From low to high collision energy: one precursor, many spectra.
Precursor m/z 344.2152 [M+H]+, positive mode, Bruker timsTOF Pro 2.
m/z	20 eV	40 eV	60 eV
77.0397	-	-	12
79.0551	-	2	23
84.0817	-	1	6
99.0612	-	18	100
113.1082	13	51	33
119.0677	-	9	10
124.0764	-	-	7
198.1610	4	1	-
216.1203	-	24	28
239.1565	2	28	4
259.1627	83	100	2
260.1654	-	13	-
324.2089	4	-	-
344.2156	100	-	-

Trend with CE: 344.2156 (C17H28F2N3O2+) dominant early, 99.0612 (C6H8F+) dominant late.
Formula	C17H27F2N3O2
Smiles	CC(C(=O)NC1CC1)N1CCN(C(=O)C2CCC(F)(F)CC2)CC1
